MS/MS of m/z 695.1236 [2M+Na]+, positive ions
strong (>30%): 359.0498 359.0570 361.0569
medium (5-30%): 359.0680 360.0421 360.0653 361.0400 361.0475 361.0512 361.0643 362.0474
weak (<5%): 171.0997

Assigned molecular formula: C16H14ClFN2O3
Instrument: Bruker timsTOF Pro 2
Which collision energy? 40 eV
CCS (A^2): 249.2
